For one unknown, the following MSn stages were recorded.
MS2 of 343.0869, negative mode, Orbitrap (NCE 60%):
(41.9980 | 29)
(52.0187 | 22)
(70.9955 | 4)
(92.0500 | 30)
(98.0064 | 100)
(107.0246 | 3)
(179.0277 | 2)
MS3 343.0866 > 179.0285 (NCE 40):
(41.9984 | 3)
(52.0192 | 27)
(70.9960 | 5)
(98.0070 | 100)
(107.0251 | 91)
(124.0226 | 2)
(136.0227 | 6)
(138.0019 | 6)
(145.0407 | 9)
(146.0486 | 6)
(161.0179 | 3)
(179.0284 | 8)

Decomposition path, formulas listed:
C16H15N4O3S- -(C8H8N2O2)-> C8H7N2OS-
adduct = [M-H]-
formula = C16H16N4O3S
smiles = c1(C)csc(CNC(=O)C2CC(C(=O)O)=NN2c2ccccc2)n1
